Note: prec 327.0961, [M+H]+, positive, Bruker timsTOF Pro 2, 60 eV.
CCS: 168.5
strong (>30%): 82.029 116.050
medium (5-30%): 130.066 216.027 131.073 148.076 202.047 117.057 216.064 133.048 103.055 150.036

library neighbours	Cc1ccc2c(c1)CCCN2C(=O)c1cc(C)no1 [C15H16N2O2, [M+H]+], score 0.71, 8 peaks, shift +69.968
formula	C15H13F3N2O3
fragments	216.064 C10H9F3NO+; 216.027 C9H5F3NO2+; 202.047 C9H7F3NO+; 148.076 C9H10NO+; 131.073 C9H9N+; 130.066 C9H8N+; 116.050 C8H6N+; 82.029 C4H4NO+
rdbe	9
groups	amide, benzene ring, trifluoromethyl
name	1-(3-methyl-1,2-oxazole-5-carbonyl)-6-(trifluoromethoxy)-1,2,3,4-tetrahydroquinoline
smiles	O(c1ccc2c(c1)CCCN2C(=O)c1cc(C)no1)C(F)(F)F
